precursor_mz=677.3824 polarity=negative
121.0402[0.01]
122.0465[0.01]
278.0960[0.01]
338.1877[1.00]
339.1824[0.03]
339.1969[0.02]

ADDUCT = [2M-H]-
NEUTRAL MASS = 339.1947
FORMULA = C20H25N3O2
FRAGMENTS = 338.1877 C20H24N3O2-
SMILES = CC(C)Cc1ccc(CCC(=O)N2CCc3nc[nH]c(=O)c3C2)cc1
INSTRUMENT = Bruker timsTOF Pro 2
COLLISION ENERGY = 40 eV
CCS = 257.0
